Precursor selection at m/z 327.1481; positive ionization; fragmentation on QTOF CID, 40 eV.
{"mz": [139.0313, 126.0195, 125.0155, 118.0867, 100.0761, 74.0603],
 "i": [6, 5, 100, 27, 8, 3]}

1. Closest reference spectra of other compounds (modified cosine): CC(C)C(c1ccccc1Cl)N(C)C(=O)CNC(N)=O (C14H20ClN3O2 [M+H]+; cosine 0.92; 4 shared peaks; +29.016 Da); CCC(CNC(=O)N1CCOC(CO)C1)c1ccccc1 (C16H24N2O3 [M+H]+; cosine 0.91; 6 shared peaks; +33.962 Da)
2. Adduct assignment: [M+H]+
3. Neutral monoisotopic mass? 326.1397
4. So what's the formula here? C16H23ClN2O3
5. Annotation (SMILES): CC(C)C(NC(=O)N1CCOC(CO)C1)c1ccccc1Cl
6. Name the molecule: N-[1-(2-chlorophenyl)-2-methylpropyl]-2-(hydroxymethyl)morpholine-4-carboxamide
